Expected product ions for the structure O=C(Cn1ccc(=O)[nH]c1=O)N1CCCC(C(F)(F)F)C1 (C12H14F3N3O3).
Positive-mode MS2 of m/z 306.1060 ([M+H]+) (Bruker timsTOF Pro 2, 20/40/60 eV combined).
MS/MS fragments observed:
strong (>30%): 82.029 [C4H4NO+] 125.035 [C5H5N2O2+] 153.030 [C6H5N2O3+] 154.084 [C6H11F3N+]
medium (5-30%): 306.106 [C12H15F3N3O3+]
weak (<5%): 152.069 [C6H9F3N+] 263.100
